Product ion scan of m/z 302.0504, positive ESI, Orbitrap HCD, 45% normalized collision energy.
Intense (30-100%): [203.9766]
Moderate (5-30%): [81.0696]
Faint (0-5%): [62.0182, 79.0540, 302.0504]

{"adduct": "[M+H]+", "formula": "C11H16BrN3O2", "fragments": "203.9766 C5H7BrN3O+; 81.0696 C6H9+; 79.0540 C6H7+", "smiles": "Cn1ncc(NC2CCC(O)CC2)c(Br)c1=O"}
